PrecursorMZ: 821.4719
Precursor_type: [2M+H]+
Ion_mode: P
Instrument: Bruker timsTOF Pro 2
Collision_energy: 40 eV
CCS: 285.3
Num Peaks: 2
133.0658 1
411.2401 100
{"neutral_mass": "410.2318", "formula": "C23H30N4O3", "smiles": "Cc1cccc(C(=O)N2CCCC(n3ncc(N4CCC(O)CC4)cc3=O)C2)c1C"}
